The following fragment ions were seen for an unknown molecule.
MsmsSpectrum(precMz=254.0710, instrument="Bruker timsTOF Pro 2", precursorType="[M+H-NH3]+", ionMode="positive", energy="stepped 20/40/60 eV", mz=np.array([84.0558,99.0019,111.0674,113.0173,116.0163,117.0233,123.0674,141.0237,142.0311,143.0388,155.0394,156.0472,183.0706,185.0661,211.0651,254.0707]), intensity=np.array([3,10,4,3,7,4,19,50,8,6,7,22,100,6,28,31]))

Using [M+H-NH3]+, the arithmetic 254.0710 + 16.0193 gives 270.0903 Da for M.
Exam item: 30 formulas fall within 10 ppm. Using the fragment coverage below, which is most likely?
C9H14N6O2S +1.4 ppm, 98%
C7H16FN4O4P +3.5 ppm, 95%
C7H19N4O3PS -4.7 ppm, 98%
C8H19ClN4O2S -5.4 ppm, 98%
Equal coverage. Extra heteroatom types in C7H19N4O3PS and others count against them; C9H14N6O2S stands (+1.4 ppm, RDBE 6).
How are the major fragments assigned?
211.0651 C8H11N4OS+, loss of isocyanic acid (CHNO)
183.0706 C7H11N4S+, loss of C2HNO2
141.0237 C4H5N4S+, loss of C5H7NO2
123.0674 C5H7N4+, loss of C4H5NO2S
99.0019 C3H3N2S+, loss of C6H9N3O2
Substructure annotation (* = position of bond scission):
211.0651 *C(=O)C(C)Sc1nnc(N)n1CC=C
183.0706 *C(C)Sc1nnc(N)n1CC=C
141.0237 *C(C)Sc1nnc(N)n1*
123.0674 *c1nnc(N)n1CC=C
Answer: C9H14N6O2S, S(c1nnc(N)n1CC=C)C(C)C(=O)NC(N)=O
Note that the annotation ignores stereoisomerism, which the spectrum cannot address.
